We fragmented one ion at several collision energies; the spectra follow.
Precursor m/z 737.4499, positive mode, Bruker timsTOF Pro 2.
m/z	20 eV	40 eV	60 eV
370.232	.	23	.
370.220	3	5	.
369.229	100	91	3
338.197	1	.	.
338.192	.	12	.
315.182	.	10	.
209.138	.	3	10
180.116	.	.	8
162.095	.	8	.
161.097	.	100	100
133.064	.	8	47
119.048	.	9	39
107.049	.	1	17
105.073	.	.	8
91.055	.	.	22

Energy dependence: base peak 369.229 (C21H29N4O2+) at low CE -> 161.097 (C11H13O+) at high CE.
The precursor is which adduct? [2M+H]+. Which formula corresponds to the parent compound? C21H28N4O2. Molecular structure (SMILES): c1nn(C)cc1C1C(CNCc2ccccc2OCC2CC2)CC(=O)N1C.
